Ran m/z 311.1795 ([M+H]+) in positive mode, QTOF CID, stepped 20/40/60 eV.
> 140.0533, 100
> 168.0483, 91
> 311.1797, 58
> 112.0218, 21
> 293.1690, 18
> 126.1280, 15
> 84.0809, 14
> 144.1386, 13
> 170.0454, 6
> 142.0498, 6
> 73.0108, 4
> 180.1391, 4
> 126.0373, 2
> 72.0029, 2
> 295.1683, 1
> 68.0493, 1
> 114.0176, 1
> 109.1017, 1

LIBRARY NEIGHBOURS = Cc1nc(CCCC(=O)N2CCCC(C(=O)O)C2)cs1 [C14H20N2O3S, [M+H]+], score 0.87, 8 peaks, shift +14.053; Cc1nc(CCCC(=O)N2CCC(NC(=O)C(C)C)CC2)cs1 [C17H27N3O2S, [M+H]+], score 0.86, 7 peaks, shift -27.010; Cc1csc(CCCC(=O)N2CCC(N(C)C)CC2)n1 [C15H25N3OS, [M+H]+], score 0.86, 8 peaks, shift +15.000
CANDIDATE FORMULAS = C14H20F2N6 (+1.5 ppm), C11H21F3N6O (-2.2 ppm), C16H26N2O2S (+2.3 ppm), C9H23FN8OS (+7.3 ppm), C16H23FN2O3 (+9.5 ppm); 24 CHNOPSFCl formulas within 10 ppm
FORMULA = C16H26N2O2S
PRECURSOR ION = C16H27N2O2S+
NEUTRAL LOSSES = H2O (water) to 293.1690
NAME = 1-[2-(2-hydroxypropyl)piperidin-1-yl]-4-(4-methyl-1,3-thiazol-2-yl)butan-1-one
SMILES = Cc1csc(CCCC(=O)N2CCCCC2CC(C)O)n1
